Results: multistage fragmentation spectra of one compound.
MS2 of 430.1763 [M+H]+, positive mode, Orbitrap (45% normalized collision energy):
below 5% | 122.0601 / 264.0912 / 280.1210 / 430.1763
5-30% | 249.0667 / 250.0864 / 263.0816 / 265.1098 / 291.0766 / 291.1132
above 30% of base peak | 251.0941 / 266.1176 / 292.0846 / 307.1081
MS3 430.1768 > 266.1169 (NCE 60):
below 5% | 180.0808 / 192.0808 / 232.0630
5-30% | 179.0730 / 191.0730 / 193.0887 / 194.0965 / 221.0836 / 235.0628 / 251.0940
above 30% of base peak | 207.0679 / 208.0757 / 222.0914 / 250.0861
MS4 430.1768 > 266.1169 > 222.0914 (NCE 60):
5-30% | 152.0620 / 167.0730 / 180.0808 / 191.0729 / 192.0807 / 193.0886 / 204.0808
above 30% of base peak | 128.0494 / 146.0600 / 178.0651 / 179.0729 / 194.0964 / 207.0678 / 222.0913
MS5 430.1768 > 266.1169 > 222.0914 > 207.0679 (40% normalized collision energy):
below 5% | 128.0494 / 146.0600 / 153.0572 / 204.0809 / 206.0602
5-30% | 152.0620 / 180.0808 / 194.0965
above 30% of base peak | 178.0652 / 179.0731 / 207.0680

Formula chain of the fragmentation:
C25H24N3O4+ -(C8H8N2O2)-> C17H16NO2+ -(C2H4O)-> C15H12NO+ -(CH3)-> C14H9NO+
What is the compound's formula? C25H23N3O4
What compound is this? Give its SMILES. COc1ccc(-c2cc(C(=O)NN=C(C)c3ccc(C)o3)c3ccccc3n2)c(OC)c1
